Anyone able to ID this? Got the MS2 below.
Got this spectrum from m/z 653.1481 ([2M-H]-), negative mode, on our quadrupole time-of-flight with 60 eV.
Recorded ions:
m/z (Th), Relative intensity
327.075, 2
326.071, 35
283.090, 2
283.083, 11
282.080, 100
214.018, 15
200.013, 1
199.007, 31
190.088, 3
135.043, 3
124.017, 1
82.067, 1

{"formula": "C14H17NO6S", "smiles": "O=C(O)C1CCN(S(=O)(=O)c2ccc3c(c2)OCCO3)CC1"}
